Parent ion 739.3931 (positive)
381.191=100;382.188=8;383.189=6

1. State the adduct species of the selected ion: [2M+Na]+
2. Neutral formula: C19H26N4O3
3. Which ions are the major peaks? 381.191 C19H26N4NaO3+
4. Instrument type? Bruker timsTOF Pro 2
5. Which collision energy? 60 eV
6. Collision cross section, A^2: 271.2
